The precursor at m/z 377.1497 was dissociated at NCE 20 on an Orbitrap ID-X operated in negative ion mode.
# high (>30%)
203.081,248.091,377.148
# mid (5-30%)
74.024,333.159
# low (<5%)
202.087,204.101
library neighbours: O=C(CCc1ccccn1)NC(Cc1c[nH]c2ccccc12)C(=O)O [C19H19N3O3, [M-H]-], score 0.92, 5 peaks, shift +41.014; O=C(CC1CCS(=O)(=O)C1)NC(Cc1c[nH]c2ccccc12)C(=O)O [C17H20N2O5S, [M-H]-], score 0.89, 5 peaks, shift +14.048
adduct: [M-H]-
neutral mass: 378.1580
formula: C22H22N2O4
fragments: 248.091 C13H14NO4-; 203.081 C11H11N2O2-; 74.024 C2H4NO2-
diagnostic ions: 74.024 = glycinate
class: Organic acids and derivatives > Carboxylic acids and derivatives
smiles: O=C(CCc1ccc2c(c1)CCO2)NC(Cc1c[nH]c2ccccc12)C(=O)O
